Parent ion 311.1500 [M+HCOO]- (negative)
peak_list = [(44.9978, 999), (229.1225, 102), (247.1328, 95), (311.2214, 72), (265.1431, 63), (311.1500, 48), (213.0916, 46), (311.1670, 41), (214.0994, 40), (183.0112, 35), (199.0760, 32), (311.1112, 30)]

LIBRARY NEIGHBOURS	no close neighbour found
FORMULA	C15H22O4
PRECURSOR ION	C16H23O6-
CLASS	Terpene lactones
NP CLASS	Terpenoids > Sesquiterpenoids > Guaiane sesquiterpenoids
SMILES	CC1=C2CC3C(CCC3(C)O)C(C)(O)CC2OC1=O
NAME	Zedoalactone c
MAIN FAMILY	Zingiberaceae
INSTRUMENT	Orbitrap ID-X, MSn scans merged into one pseudo-MS2
COLLISION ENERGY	NCE 15/20/40/60 merged
